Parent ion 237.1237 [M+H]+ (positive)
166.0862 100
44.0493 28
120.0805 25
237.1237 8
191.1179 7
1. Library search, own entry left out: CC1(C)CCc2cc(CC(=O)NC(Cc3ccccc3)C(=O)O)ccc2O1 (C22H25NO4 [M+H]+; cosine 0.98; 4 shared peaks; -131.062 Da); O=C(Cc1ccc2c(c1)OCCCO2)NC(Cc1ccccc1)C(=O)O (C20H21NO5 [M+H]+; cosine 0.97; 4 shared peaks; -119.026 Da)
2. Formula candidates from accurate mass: C12H16N2O3 (+1.4 ppm), C10H18F2N2S (+2.3 ppm), C9H17FN2O4 (-3.4 ppm)
3. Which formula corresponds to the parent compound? C12H16N2O3
4. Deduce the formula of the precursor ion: C12H17N2O3+
5. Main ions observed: 191.1179 C11H15N2O+, 166.0862 C9H12NO2+, 120.0805 C8H10N+, 44.0493 C2H6N+
6. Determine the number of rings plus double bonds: 6
7. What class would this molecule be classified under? Amino acids, peptides, and analogues
8. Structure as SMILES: CC(N)C(=O)NC(Cc1ccccc1)C(=O)O
9. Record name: Ala-phe
10. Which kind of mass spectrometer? Orbitrap ID-X
11. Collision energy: NCE 15%
